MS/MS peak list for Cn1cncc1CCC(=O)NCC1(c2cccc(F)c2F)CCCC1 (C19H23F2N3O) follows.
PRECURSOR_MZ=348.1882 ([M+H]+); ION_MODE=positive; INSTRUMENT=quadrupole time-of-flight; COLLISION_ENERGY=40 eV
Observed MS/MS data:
```
95.0608 | 0.20
109.0766 | 0.87
127.0362 | 0.03
137.0719 | 0.18
153.0514 | 0.02
154.0984 | 0.04
167.1061 | 0.04
348.1882 | 1.00
```
Collision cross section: 175.7
